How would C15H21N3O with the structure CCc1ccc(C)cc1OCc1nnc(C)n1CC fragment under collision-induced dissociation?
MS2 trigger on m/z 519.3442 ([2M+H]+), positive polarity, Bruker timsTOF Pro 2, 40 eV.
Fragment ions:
```text
97.0634|4
124.0871|10 (C6H10N3+)
125.0953|29
260.1762|100 (C15H22N3O+)
```
CCS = 232.7
